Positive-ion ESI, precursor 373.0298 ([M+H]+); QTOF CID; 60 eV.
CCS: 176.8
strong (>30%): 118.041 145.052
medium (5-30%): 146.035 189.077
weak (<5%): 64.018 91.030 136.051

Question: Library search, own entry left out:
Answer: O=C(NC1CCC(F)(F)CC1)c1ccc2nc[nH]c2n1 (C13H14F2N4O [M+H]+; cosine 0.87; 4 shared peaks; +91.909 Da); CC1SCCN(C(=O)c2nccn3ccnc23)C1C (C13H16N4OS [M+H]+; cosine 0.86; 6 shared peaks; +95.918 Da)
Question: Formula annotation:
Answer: C16H13BrN4O2
Question: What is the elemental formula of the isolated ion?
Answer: C16H14BrN4O2+
Question: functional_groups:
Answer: amide; benzene ring; pyridine; imidazole; aryl bromide
Question: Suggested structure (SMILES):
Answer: O=C(c1ccc2nc[nH]c2n1)N1CCOc2ccc(Br)cc2C1
